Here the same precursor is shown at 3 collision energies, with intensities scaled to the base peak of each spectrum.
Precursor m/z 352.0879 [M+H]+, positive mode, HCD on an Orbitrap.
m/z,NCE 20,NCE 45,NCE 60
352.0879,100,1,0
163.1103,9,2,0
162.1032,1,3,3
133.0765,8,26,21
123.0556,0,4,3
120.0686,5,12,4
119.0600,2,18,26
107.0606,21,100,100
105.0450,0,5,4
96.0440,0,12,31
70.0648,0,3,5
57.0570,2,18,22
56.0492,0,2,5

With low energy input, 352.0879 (C16H19ClN3O2S+) is the prominent product ion; with high energy input, 107.0606 (C6H7N2+) is.
{"fragments": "133.0765 C8H9N2+, 120.0686 C7H8N2+, 119.0600 C7H7N2+, 107.0606 C6H7N2+, 57.0570 C3H7N+", "formula": "C16H18ClN3O2S", "smiles": "Cc1c(Cl)cccc1S(=O)(=O)N(C)C1CN(c2ccccn2)C1"}
